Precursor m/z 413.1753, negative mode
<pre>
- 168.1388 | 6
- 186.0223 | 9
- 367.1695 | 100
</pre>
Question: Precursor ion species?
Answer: [M+HCOO]-
Question: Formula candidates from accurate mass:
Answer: C18H28N2O4S (+0.3 ppm), C17H33ClO4S (-4.6 ppm), C14H27F2N4O3P (-4.9 ppm); 36 CHNOPSFCl formulas within 5 ppm
Question: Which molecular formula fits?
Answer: C18H28N2O4S
Question: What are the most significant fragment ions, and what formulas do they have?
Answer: 367.1695 C18H27N2O4S-; 186.0223 C7H8NO3S-; 168.1388 C10H18NO-
Question: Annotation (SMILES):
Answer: COc1ccc(S(=O)(=O)NCCC(=O)NC2CCCCCCC2)cc1
Question: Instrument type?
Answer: Orbitrap ID-X
Question: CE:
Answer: 30% (normalized)
